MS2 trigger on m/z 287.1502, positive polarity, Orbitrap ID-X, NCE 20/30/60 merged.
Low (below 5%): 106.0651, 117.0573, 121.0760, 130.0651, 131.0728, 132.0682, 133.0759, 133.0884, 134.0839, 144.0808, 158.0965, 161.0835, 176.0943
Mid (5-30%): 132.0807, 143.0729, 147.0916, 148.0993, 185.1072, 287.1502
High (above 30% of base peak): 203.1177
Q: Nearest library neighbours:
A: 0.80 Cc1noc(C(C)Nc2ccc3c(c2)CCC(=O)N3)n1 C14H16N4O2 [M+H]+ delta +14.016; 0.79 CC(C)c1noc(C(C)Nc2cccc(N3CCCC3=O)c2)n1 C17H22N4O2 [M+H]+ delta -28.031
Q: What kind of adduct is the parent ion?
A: [M+H]+
Q: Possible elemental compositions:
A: C15H18N4O2 (-0.2 ppm), C9H24Cl2N6 (-3.6 ppm), C12H19FN4O3 (-4.2 ppm), C10H18F4N4O (+4.4 ppm); 12 CHNOPSFCl formulas within 5 ppm
Q: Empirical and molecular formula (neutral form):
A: C15H18N4O2
Q: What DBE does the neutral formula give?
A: 9
Q: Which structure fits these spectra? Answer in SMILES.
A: Cc1noc(C(C)Nc2ccc3c(c2)CCCC(=O)N3)n1
